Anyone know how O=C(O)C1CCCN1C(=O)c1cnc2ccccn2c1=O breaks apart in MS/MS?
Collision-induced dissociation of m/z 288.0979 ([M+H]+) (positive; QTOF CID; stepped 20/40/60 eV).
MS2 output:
173.035 100
78.034 56
105.045 29
288.098 8
175.047 3
147.056 2
70.066 2
CCS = 159.0
